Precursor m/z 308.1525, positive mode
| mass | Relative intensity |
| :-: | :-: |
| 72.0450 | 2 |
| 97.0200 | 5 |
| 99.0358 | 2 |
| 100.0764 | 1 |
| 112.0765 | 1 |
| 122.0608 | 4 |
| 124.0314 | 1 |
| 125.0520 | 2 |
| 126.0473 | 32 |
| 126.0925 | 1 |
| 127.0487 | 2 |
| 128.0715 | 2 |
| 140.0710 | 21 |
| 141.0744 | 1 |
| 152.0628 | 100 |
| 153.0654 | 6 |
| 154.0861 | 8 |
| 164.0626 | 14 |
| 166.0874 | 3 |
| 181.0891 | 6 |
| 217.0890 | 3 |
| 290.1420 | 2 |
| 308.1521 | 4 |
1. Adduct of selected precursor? [M+H]+
2. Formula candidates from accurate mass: C11H19F2N5O3 (-1.2 ppm), C14H18FN5O2 (+2.5 ppm), C8H20F3N5O4 (-4.9 ppm), C9H18F5N5O (+6.7 ppm), C9H21N7O3S (+8.4 ppm); 22 CHNOPSFCl formulas within 10 ppm
3. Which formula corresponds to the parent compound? C14H18FN5O2
4. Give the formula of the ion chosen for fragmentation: C14H19FN5O2+
5. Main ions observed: 217.0890 C11H10FN4+; 181.0891 C8H10FN4+; 164.0626 C8H7FN3+; 154.0861 C8H12NO2+; 152.0628 C7H7FN3+; 140.0710 C7H10NO2+; 126.0473 C5H5FN3+; 97.0200 C4H2FN2+
6. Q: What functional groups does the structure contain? amide; lactam; pyrimidine; aryl fluoride
7. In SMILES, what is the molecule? CN(C)C(=O)C1CC(=O)N(C2CN(c3ncc(F)cn3)C2)C1
8. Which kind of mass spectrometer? Bruker timsTOF Pro 2
9. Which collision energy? 40 eV
10. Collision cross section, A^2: 161.9
